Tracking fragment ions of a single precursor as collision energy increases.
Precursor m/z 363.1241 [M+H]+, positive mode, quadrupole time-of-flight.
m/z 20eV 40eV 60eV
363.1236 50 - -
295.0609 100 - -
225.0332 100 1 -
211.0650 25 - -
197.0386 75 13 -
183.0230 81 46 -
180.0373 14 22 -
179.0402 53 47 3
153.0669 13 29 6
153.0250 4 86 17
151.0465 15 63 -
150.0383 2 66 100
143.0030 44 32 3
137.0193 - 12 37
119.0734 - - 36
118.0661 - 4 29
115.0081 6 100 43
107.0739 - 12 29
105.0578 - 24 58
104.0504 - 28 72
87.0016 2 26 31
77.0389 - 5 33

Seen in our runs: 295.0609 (C10H11N6O3S+) tops the low-energy scan, 150.0383 (C8H8NS+) tops the high-energy scan.
What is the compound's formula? C15H18N6O3S
SMILES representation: Cc1ccc(NC(=O)CSc2nnnn2C2CCCC2)cc1[N+](=O)[O-]
